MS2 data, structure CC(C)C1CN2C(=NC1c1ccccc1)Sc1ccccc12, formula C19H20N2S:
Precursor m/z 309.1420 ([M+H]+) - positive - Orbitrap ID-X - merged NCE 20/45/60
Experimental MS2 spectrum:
91.0541 | 2 / 115.0542 | 2 / 117.0698 | 26 / 136.0215 | 19 / 163.0324 | 51 / 212.0530 | 4 / 239.0639 | 18 / 309.1421 | 100
